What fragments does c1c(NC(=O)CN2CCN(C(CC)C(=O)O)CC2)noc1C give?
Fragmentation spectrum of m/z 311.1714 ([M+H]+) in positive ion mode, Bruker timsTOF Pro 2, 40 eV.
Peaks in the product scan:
{"mz": [70.067,83.062,84.082,97.077,98.085,114.093,126.116,139.124,141.140,142.087,185.129,265.166],
 "intensity": [22,50,25,104,1000,23,80,184,58,35,116,43]}
